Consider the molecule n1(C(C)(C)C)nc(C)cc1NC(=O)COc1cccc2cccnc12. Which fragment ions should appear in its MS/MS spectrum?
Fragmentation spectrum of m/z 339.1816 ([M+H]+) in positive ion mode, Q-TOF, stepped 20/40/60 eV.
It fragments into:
strong (>30%): 158.0610 [C10H8NO+] 186.0561 [C11H8NO2+]
medium (5-30%): 128.0500 [C9H6N+] 283.1198 [C15H15N4O2+]
weak (<5%): 146.0606 [C9H8NO+]
Collision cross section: 184.4
